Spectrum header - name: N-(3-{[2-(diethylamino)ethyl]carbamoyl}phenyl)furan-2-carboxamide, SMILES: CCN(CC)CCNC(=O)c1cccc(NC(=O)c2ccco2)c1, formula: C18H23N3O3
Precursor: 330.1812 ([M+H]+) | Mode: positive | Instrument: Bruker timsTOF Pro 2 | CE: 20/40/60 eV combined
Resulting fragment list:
257.0924|1000 330.1815|442 214.0514|322 95.0132|166 213.0663|137 186.0558|113 130.0656|102 158.0604|96 145.0401|34 115.0546|29 131.0498|24
